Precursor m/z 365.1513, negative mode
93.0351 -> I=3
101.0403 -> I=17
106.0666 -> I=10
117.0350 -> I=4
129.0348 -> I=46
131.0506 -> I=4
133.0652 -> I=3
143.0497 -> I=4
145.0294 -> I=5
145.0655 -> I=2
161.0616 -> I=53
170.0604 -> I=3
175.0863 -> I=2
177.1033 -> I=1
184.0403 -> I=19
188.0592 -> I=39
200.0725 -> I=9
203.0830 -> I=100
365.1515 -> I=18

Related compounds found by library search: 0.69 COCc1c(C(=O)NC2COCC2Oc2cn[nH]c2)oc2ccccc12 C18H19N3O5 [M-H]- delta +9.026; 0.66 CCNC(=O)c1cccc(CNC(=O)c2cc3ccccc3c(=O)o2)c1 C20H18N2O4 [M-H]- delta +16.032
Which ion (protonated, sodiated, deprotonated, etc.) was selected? [M-H]-
Identify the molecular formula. C21H22N2O4
Can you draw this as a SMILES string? COCc1c(C(=O)N(C)CC(=O)Nc2ccc(C)cc2)oc2ccccc12
Instrument: Bruker timsTOF Pro 2
Energy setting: stepped 20/40/60 eV
CCS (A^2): 192.7
